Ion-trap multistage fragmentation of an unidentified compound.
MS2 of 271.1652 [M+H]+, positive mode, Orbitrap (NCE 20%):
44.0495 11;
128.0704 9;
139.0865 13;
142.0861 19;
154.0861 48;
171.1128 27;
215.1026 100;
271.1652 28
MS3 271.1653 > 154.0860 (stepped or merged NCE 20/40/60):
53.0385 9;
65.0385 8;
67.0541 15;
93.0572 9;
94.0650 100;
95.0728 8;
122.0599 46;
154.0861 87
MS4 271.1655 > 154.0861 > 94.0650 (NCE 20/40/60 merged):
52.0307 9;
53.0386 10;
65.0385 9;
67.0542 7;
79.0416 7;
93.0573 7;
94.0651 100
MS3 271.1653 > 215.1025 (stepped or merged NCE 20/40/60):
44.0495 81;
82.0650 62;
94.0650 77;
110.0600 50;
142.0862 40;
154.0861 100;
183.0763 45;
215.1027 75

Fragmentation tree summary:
C13H23N2O4+ -(C5H11NO2)-> C8H12NO2+ -(C2H4O2)-> C6H8N+
C13H23N2O4+ -(C4H8)-> C9H15N2O4+
Q: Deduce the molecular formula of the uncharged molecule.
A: C13H22N2O4
Q: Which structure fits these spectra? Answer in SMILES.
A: COC(=O)C1CNCC12CN(C(=O)OC(C)(C)C)C2
